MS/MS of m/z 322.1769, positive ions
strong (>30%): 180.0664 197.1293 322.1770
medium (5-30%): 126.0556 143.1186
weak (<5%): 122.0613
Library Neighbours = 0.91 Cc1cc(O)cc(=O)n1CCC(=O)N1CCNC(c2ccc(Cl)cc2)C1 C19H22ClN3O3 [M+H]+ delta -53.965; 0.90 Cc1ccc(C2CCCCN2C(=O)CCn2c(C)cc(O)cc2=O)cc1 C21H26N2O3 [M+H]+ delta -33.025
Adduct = [M+H]+
Neutral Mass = 321.1689
Candidate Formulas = C16H23N3O4 (+2.4 ppm), C19H22F3N (-2.5 ppm), C11H23F4N3O3 (+6.4 ppm); 25 CHNOPSFCl formulas within 10 ppm
Formula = C16H23N3O4
Fragments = 197.1293 C10H17N2O2+, 180.0664 C9H10NO3+, 126.0556 C6H8NO2+
Smiles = Cc1cc(O)cc(=O)n1CCC(=O)N1CC2OCCN(C)C2C1
Instrument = Bruker timsTOF Pro 2
Collision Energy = 20 eV
Ccs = 167.2
